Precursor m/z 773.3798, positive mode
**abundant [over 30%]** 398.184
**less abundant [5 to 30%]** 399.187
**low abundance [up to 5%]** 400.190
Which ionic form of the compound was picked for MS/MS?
[2M+Na]+
From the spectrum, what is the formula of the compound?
C23H25N3O2
Precursor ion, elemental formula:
C46H50N6NaO4+
MS2 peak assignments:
398.184 C23H25N3NaO2+
MS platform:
Bruker timsTOF Pro 2
Collision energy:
40 eV
CCS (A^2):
278.9
